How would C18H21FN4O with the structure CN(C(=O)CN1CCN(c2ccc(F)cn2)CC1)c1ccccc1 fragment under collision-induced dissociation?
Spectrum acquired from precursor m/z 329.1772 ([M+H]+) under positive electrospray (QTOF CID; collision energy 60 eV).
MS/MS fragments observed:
76.0185 [0.06] 82.0655 [0.14] 96.0247 [1.00] 98.0841 [0.05] 112.0563 [0.09] 113.0521 [0.12] 120.0810 [0.06] 122.0405 [0.04] 123.0356 [0.18] 125.0511 [0.10] 136.0558 [0.05] 137.0514 [0.34] 139.0670 [0.77] 149.0512 [0.08] 150.0593 [0.16] 151.0656 [0.12] 163.0671 [0.11] 164.0627 [0.19] 165.0827 [0.76] 179.0857 [0.12]
